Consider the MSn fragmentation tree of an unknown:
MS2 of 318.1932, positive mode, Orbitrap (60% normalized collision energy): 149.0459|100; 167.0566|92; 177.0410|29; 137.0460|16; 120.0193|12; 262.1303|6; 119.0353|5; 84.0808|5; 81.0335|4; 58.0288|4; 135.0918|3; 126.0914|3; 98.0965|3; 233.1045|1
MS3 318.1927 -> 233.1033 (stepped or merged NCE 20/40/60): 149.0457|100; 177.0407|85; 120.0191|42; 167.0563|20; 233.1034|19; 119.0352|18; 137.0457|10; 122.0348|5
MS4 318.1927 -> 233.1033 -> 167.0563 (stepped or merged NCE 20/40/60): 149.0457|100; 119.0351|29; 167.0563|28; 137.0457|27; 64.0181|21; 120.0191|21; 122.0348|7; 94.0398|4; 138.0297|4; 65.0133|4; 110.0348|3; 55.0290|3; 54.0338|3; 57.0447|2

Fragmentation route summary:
C16H24N5O2+ -(C5H11N)-> C11H13N4O2+
Adduct: [M+H]+
Formula: C16H23N5O2
Smiles: C(C)(C)(C)n1ncc2c(=O)n(CC(=O)NC3CCCC3)cnc21
